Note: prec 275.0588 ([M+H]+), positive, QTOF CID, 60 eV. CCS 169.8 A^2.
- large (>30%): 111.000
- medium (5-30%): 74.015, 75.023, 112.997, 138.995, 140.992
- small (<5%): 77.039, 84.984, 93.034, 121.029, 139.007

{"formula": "C14H11ClN2O2", "name": "4-(4-chlorobenzamido)benzamide", "smiles": "NC(=O)c1ccc(NC(=O)c2ccc(Cl)cc2)cc1"}
